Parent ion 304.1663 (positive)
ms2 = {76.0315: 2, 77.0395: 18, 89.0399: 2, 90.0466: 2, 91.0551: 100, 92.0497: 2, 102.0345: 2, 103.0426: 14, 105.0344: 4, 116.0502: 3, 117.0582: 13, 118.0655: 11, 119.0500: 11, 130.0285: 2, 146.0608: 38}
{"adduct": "[M+H]+", "candidate_formulas": "C9H21N9OS (+0.2 ppm), C16H21N3O3 (+2.4 ppm), C15H26ClNO3 (-3.6 ppm), C16H24ClF2N (+8.2 ppm); 20 CHNOPSFCl formulas within 10 ppm", "formula": "C16H21N3O3", "fragments": "146.0608 C9H8NO+; 119.0500 C8H7O+; 118.0655 C8H8N+; 117.0582 C8H7N+; 105.0344 C7H5O+; 103.0426 C7H5N+; 91.0551 C7H7+; 77.0395 C6H5+", "diagnostic_ions": "91.0551 = benzyl/tropylium, 77.0395 = phenyl", "rdbe": "8", "smiles": "COCC1(C(N)=O)CCCN1Cc1ccc(OC)c(C#N)c1", "name": "1-[(3-cyano-4-methoxyphenyl)methyl]-2-(methoxymethyl)pyrrolidine-2-carboxamide", "instrument": "Bruker timsTOF Pro 2", "collision_energy": "60 eV", "ccs": "177.1"}
